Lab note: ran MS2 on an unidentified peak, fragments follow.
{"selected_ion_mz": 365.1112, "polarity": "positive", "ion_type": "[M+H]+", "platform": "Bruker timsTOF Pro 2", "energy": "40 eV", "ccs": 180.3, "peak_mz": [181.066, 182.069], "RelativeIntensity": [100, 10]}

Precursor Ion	C18H16F3N2O3+
Formula	C18H15F3N2O3
Rdbe	11
Smiles	O=C(CNC(=O)C1c2ccccc2Oc2ccccc21)NCC(F)(F)F
